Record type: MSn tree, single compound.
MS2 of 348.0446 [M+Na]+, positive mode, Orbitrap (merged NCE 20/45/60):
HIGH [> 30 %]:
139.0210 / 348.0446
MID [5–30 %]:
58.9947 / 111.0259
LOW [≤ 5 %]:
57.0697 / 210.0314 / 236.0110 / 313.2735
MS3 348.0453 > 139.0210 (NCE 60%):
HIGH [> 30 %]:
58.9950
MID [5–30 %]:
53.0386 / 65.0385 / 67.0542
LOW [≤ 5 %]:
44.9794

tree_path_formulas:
C13H15N3NaO3S2+ -(C6H8N3NaO2S)-> C7H7OS+
{"formula": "C13H15N3O3S2", "smiles": "Cc1scc(C(=O)NS(=O)(=O)c2cnc3n2CCC3)c1C"}
